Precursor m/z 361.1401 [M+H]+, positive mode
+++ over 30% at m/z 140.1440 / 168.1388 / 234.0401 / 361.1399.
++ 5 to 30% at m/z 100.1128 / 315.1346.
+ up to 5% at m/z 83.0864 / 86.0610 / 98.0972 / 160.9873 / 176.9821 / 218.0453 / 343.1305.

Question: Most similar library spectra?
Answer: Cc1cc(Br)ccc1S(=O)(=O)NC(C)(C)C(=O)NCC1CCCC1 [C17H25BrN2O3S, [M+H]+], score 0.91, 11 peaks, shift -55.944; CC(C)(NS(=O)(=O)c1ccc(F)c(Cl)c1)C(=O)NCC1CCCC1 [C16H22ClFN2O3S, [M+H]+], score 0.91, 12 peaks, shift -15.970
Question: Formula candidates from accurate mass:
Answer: C13H23F3N2O4S (-0.7 ppm), C16H22F2N2O3S (+2.5 ppm), C14H30FO3PS2 (-8.3 ppm); 96 CHNOPSFCl formulas within 10 ppm
Question: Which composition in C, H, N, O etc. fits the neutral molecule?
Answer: C16H22F2N2O3S
Question: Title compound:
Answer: N-(cyclopentylmethyl)-2-(3,4-difluorobenzenesulfonamido)-2-methylpropanamide
Question: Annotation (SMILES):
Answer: CC(C)(NS(=O)(=O)c1ccc(F)c(F)c1)C(=O)NCC1CCCC1
Question: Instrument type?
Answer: Bruker timsTOF Pro 2
Question: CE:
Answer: 20 eV
Question: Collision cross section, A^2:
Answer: 185.2
